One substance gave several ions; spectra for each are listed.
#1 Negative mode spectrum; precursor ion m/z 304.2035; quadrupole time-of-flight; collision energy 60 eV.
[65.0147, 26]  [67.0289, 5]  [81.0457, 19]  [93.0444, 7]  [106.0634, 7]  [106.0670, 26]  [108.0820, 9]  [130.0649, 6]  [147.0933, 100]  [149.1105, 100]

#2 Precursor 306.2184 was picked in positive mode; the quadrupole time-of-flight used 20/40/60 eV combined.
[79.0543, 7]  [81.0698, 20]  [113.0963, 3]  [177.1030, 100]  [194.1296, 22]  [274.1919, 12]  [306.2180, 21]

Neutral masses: 305.2108 from 304.2035 as [M-H]-; 305.2111 from 306.2184 as [M+H]+.
{"formula": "C17H27N3O2", "fragments": "from the [M+H]+ precursor, 274.1919 C16H24N3O+; 194.1296 C10H16N3O+; 177.1030 C10H13N2O+; 81.0698 C6H9+; 79.0543 C6H7+", "smiles": "COC1CCC(NC(=O)c2cc(C3CCCCC3)n[nH]2)CC1"}
